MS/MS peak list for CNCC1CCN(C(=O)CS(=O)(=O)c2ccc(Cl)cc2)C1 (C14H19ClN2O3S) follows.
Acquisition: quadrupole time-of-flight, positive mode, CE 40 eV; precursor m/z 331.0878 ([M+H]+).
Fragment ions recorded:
DOMINANT (>30%): 84.081 [C5H10N+],115.123 [C6H15N2+],112.076 [C6H10NO+],174.962 [C6H4ClO2S+],83.074 [C5H9N+]. INTERMEDIATE (5-30%): 111.000 [C6H4Cl+],82.065 [C5H8N+],96.081 [C6H10N+],70.066 [C4H8N+],68.050 [C4H6N+],158.968 [C6H4ClOS+],113.083 [C6H11NO+].
